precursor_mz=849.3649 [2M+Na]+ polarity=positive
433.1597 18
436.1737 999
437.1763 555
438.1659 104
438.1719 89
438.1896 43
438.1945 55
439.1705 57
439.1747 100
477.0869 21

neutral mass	413.1870
formula	C23H28ClN3O2
precursor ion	C46H56Cl2N6NaO4+
instrument	Bruker timsTOF Pro 2
collision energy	40 eV
ccs	285.1
